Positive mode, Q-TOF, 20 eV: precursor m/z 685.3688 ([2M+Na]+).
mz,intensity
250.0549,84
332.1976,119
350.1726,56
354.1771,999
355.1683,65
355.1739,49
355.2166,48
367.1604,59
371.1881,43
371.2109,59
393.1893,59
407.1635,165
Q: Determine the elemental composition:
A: C18H25N3O3
Q: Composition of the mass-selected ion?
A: C36H50N6NaO6+
